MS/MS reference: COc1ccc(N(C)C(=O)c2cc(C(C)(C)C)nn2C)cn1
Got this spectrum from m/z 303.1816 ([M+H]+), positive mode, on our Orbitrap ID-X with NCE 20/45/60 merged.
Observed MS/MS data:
strong (30-100%): [137.071 / 303.182]
medium (5-30%): [57.070 / 109.040 / 109.076 / 122.071 / 165.066 / 247.119]
weak (0-5%): [68.049 / 82.065 / 165.102 / 178.134]
